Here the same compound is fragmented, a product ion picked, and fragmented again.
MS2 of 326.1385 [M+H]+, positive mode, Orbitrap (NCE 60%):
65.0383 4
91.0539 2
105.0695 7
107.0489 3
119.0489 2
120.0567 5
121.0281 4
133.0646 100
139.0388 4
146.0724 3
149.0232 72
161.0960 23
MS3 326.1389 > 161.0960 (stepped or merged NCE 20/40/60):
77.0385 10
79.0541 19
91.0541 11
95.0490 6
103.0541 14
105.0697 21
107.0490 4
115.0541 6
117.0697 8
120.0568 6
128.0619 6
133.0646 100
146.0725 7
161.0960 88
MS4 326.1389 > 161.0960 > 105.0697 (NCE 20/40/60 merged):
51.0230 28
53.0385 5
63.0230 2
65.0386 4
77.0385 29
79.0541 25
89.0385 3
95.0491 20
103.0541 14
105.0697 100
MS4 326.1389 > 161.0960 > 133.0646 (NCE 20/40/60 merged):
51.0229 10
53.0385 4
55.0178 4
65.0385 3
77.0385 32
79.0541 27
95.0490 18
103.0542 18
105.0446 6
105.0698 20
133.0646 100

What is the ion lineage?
C19H20NO4+ -(C8H7NO3)-> C11H13O+ -(C3H4O)-> C8H9+
C19H20NO4+ -(C8H7NO3)-> C11H13O+ -(C2H4)-> C9H9O+
1. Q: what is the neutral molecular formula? C19H19NO4
2. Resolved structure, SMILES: CC(Cc1ccc2c(c1)CCO2)NC(=O)c1ccc2c(c1)OCO2
